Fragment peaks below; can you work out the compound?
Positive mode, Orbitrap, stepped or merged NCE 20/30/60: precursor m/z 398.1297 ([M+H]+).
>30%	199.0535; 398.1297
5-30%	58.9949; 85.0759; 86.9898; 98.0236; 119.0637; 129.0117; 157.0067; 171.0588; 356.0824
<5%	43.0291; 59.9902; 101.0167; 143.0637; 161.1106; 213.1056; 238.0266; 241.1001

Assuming [M+H]+, what neutral mass results? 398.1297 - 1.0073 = 397.1224 Da.
formula_candidates=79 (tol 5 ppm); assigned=C18H24ClN3O3S; error=-0.7 ppm; rdbe=8
Candidate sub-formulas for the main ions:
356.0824 C15H19ClN3O3S+, loss of propene (C3H6)
199.0535 C8H11N2O2S+, loss of C10H14ClNO
171.0588 C7H11N2OS+, loss of C11H14ClNO2
98.0236 C4H4NO2+, loss of C14H21ClN2OS
86.9898 C3H3OS+, loss of C15H22ClN3O2
85.0759 C4H9N2+, loss of C14H16ClNO3S
58.9949 C2H3S+, loss of C16H22ClN3O3
Spectrum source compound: COc1ccc(Cl)cc1NC(=O)CC1SC(=NC(C)C)N(C(C)C)C1=O, C18H24ClN3O3S.
